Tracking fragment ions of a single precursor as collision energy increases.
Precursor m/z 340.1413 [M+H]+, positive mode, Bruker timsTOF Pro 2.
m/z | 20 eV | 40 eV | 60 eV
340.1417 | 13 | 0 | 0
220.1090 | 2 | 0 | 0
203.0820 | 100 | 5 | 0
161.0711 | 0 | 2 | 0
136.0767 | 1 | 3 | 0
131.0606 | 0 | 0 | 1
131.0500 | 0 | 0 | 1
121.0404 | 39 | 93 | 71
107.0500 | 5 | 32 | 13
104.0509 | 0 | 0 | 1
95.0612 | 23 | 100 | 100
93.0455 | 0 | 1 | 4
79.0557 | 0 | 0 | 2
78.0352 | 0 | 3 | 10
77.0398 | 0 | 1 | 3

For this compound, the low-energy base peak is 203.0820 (C11H11N2O2+) and the high-energy base peak is 95.0612 (C5H7N2+).
fragments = 203.0820 C11H11N2O2+, 121.0404 C6H5N2O+, 107.0500 C7H7O+, 95.0612 C5H7N2+
formula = C17H17N5O3
smiles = c1(C)nc(C(NC(=O)Nc2ccncc2)c2ccccc2OC)no1
